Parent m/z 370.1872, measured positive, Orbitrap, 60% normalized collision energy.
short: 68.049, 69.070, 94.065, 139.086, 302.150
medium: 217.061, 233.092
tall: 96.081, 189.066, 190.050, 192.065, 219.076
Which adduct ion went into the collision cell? [M+H]+. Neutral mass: 369.1801. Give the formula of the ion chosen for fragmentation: C19H24N5O3+. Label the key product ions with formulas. 233.092 C12H13N2O3+; 219.076 C11H11N2O3+; 190.050 C10H8NO3+; 189.066 C10H9N2O2+; 96.081 C6H10N+. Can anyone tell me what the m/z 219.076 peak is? C11H11N2O3+. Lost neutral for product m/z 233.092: C7H11N3. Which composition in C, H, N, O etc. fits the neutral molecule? C19H23N5O3. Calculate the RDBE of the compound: 11. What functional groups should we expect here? methoxy, tertiary amine, benzene ring, piperidine, imidazole, pyrimidine. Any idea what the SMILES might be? COc1cc2nc(CN3CCCC(n4ccnc4)C3)[nH]c(=O)c2cc1OC.
